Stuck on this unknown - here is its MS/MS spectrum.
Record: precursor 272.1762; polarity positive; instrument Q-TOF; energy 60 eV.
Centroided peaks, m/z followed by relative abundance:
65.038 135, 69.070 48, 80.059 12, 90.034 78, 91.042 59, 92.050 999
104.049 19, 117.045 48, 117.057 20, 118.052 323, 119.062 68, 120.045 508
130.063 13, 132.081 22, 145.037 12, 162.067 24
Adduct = [M+H]+
Neutral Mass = 271.1685
Precursor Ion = C16H22N3O+
Fragments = 119.062 C7H7N2+, 118.052 C7H6N2+, 92.050 C6H6N+, 90.034 C6H4N+, 65.038 C5H5+
Formula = C16H21N3O
Rdbe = 8
Groups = aniline nitrogen; benzene ring; long alkyl chain
Smiles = c1cc(NC2CCCCCCC2)cc(-c2nnco2)c1
